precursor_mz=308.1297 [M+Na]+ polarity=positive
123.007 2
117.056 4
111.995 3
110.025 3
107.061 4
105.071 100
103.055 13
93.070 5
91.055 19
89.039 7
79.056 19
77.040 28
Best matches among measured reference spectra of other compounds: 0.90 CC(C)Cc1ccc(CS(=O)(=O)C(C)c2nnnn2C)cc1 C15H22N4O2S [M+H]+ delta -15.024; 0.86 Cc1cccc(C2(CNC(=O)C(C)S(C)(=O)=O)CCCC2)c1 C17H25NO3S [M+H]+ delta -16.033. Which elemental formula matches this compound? C14H23NO3S. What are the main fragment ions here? 105.071 C8H9+, 103.055 C8H7+, 91.055 C7H7+, 79.056 C6H7+, 77.040 C6H5+. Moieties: methoxy, sulfonamide, benzene ring. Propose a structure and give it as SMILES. CCC(NS(=O)(=O)CC(C)OC)c1ccc(C)cc1. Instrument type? Bruker timsTOF Pro 2. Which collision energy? 60 eV. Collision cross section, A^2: 246.4.
